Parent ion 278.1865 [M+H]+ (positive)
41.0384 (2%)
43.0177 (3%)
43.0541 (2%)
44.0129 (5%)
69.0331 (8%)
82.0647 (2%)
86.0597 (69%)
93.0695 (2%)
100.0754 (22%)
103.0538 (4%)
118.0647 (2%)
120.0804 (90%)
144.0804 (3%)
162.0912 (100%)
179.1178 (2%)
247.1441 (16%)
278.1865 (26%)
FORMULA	C15H23N3O2
FRAGMENTS	247.1441 C14H19N2O2+; 162.0912 C10H12NO+; 120.0804 C8H10N+; 100.0754 C5H10NO+; 86.0597 C4H8NO+
SMILES	CC(NC(=O)CCCNC)c1cccc(NC(C)=O)c1
INSTRUMENT	Orbitrap ID-X
COLLISION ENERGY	NCE 20/30/60 merged
